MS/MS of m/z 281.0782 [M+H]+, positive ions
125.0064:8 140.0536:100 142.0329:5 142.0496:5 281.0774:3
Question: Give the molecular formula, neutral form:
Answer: C13H16N2OS2
Question: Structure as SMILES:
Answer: c1cc(C)sc1C(=O)NC(C)(CC)c1nccs1
Question: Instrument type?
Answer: Bruker timsTOF Pro 2
Question: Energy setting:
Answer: 20 eV
Question: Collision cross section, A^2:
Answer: 161.4
